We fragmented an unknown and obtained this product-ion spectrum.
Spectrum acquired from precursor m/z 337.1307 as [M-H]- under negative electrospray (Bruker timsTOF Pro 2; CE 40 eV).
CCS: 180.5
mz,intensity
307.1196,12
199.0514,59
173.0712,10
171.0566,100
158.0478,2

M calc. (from [M-H]-): 337.1307 + 1.0073 = 338.1380 Da
Got 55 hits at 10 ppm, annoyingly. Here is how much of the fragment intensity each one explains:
C18H18N4O3 +0.3 ppm, 100%
C11H18N10OS -1.8 ppm, 100%
C13H19ClN8O +2.8 ppm, 100%
Equal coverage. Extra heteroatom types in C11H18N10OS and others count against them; C18H18N4O3 stands (+0.3 ppm, RDBE 12).
How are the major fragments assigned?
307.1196 C17H15N4O2-, loss of formaldehyde (CH2O)
199.0514 C11H7N2O2-, loss of C7H10N2O
173.0712 C10H9N2O-, loss of C8H8N2O2
171.0566 C10H7N2O-, loss of C8H10N2O2
Substructures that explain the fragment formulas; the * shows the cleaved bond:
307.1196 *C(NC(=O)CCc1nc2ccccc2c(=O)[nH]1)c1ccccn1
199.0514 *C(=O)CCc1nc2ccccc2c(=O)[nH]1
173.0712 *CCc1nc2ccccc2c(=O)[nH]1
171.0566 *CCc1nc2ccccc2c(=O)[nH]1
Solution: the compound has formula C18H18N4O3 and SMILES c1ccc(C(CO)NC(=O)CCc2nc3ccccc3c(=O)[nH]2)nc1.
